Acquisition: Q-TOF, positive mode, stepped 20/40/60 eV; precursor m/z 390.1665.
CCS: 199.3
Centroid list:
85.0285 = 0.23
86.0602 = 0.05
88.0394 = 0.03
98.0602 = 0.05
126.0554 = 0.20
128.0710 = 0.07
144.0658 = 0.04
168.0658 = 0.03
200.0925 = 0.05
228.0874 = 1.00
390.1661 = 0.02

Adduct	[M+H]+
Formula	C19H23N3O6
Name	2-(4-{3-[3-(4-ethoxyphenyl)-1,2,4-oxadiazol-5-yl]propanoyl}morpholin-2-yl)acetic acid
Smiles	CCOc1ccc(-c2noc(CCC(=O)N3CCOC(CC(=O)O)C3)n2)cc1
